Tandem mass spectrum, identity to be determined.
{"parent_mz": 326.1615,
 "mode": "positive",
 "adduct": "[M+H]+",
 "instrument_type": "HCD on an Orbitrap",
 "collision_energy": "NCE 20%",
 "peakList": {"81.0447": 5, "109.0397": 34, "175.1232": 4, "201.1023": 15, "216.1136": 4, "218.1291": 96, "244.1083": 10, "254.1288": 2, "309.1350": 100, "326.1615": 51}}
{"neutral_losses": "H3N (ammonia) to 309.1350", "formula": "C17H19N5O2", "smiles": "NC(=O)c1ccc(N2CCCCC2)c(NC(=O)c2ccnnc2)c1"}
